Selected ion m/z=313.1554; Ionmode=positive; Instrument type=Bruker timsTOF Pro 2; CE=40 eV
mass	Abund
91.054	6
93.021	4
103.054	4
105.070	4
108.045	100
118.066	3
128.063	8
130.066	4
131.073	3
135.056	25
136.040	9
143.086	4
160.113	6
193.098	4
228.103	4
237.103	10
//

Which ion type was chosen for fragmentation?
[M+H]+
Candidate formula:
C18H20N2O3
Assigned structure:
COc1ccnc(C(=O)N2CC(c3ccccc3)OCC2C)c1
